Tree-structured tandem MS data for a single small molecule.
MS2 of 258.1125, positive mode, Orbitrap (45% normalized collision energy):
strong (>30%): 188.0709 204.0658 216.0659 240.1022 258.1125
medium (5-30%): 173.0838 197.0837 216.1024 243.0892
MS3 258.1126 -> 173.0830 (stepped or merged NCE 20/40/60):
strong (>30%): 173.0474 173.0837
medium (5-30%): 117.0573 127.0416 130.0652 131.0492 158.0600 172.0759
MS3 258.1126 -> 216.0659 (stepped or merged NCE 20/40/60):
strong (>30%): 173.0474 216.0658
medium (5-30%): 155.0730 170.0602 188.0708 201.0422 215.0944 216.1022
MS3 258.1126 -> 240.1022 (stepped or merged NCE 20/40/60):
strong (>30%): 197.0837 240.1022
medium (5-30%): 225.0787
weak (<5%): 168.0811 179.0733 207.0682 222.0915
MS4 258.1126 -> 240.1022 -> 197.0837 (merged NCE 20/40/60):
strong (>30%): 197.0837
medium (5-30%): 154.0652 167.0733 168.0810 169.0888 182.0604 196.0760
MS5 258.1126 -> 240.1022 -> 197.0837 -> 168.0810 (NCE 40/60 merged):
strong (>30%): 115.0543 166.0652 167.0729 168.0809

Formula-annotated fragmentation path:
C15H16NO3+ -(C4H5O2)-> C11H11NO+
C15H16NO3+ -(C3H6)-> C12H10NO3+
C15H16NO3+ -(H2O)-> C15H14NO2+ -(C2H3O)-> C13H11NO+ -(CHO)-> C12H10N+
adduct	[M+H]+
formula	C15H15NO3
name	Haplamine
smiles	COc1ccc2[nH]c(=O)c3c(c2c1)OC(C)(C)C=C3
main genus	Haplophyllum
